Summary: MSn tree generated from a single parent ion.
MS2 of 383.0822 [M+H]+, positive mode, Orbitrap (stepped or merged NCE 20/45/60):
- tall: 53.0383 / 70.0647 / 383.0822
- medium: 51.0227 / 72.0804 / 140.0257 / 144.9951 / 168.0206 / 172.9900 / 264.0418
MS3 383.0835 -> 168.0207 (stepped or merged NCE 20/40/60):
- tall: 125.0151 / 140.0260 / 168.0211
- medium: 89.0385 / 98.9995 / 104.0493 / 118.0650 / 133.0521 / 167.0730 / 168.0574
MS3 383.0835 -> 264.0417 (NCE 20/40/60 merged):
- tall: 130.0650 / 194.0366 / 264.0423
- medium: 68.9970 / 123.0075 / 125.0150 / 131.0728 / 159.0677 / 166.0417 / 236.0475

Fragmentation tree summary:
C17H20ClN2O4S+ -(C9H13NO3S)-> C8H7ClNO+
{"formula": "C17H19ClN2O4S", "smiles": "Cc1ccc(Cl)cc1NC(=O)c1cc(S(=O)(=O)N2CCCC2)c(C)o1"}
